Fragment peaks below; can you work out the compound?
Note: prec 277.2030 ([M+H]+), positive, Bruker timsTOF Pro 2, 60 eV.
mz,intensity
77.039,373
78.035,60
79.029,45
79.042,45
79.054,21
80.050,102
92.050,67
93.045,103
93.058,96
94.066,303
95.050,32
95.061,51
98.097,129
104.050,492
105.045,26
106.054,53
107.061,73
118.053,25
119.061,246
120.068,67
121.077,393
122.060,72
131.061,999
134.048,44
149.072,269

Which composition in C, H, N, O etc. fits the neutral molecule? C15H24N4O. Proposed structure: N(C)CC1CCCN(C(=O)c2cncnc2C(C)C)C1.
